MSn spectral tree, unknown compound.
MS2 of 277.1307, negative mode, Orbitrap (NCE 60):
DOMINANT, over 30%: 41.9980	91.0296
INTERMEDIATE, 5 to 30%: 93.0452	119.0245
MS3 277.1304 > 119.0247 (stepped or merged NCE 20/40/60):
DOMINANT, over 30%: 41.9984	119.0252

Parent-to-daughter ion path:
C13H17N4O3- -(C7H14N2O2)-> C6H3N2O-
What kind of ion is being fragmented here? [M-H]-. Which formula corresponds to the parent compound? C13H18N4O3. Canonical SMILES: O1CCC(CN(C)C(=O)Nc2cccc(C(N)=O)n2)C1.
